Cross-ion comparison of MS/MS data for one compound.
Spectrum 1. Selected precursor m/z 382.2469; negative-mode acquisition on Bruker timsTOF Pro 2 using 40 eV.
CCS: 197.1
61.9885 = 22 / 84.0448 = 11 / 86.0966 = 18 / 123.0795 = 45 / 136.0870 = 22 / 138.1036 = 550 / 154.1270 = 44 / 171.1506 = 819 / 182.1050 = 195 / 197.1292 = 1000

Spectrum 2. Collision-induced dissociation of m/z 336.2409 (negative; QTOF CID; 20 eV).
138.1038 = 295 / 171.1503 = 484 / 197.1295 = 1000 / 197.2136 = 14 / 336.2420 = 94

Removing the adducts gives 337.2487 from 382.2469 as [M+HCOO]-; 337.2482 from 336.2409 as [M-H]-.
Q: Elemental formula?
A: C17H31N5O2
Q: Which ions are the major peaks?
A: from the [M-H]- precursor, 197.1295 C10H17N2O2-; 171.1503 C9H19N2O-; 138.1038 C7H12N3-
Q: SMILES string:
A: CCCc1cc(NC(=O)NC(C)(C)C(=O)NCC(C)(C)C)n(C)n1
